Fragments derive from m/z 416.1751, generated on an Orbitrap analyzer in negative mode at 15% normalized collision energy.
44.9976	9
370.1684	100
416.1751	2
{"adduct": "[M+HCOO]-", "candidate_formulas": "C18H29NO5S (+0.7 ppm), C21H26ClN3O (+1.2 ppm), C20H26N3O2P (+1.7 ppm), C19H22FN5O2 (+3.1 ppm); 28 CHNOPSFCl formulas within 5 ppm", "formula": "C19H22FN5O2", "precursor_ion": "C20H23FN5O4-", "neutral_losses": "CH2O2 (formic acid from the adduct) to 370.1684", "smiles": "CC(=O)NCC(=O)NC1CCN(c2ccc(-c3cccc(F)c3)nn2)CC1"}
